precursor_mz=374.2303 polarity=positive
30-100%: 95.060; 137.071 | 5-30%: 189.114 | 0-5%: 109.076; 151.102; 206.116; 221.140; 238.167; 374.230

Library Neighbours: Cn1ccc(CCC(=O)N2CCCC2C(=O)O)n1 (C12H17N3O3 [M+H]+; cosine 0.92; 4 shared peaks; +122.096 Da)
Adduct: [M+H]+
Formula: C18H27N7O2
Fragments: 238.167 C11H20N5O+; 221.140 C11H17N4O+; 189.114 C10H13N4+; 137.071 C7H9N2O+; 95.060 C5H7N2+
Rdbe: 9
Smiles: O=C(CCc1nccn1C)NC1CN(c2ccnc(N(C)C)n2)CC1OC
Instrument: Bruker timsTOF Pro 2
Collision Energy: 40 eV
Ccs: 186.5
